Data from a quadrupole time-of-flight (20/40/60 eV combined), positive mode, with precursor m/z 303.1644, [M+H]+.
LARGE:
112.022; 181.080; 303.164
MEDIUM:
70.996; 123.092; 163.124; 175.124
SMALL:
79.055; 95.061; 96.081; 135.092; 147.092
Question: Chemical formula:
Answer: C16H22N4S
Question: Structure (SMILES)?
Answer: Cc1nc(CN2CCCC2c2nc3c([nH]2)CCCC3)cs1
